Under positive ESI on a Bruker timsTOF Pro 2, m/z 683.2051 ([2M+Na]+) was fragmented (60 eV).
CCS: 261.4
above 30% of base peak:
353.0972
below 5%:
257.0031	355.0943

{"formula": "C14H22N2O3S2"}
